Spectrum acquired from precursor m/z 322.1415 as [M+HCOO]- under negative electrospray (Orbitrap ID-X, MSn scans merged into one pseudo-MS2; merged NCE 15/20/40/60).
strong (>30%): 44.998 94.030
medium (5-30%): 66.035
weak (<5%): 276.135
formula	C14H19N3O3
smiles	CNC(=O)C1CCCCN1C(=O)COc1cccnc1
